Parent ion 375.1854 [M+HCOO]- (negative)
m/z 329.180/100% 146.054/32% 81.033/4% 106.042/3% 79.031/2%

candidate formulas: C17H28ClFN2O (-0.7 ppm), C15H24F2N4O2 (+1.4 ppm), C19H32Cl2 (-2.8 ppm), C15H27FN4OS (-5.3 ppm), C10H27FN6O3S (+6.8 ppm); 29 CHNOPSFCl formulas within 10 ppm
formula: C15H24F2N4O2
fragments: 329.180 C15H23F2N4O2-; 146.054 C5H6F2N3-; 81.033 C5H5O-
smiles: COCCC1(CNC(=O)Nc2cnn(CC(F)F)c2)CCCC1
instrument: Bruker timsTOF Pro 2
collision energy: stepped 20/40/60 eV
ccs: 192.6
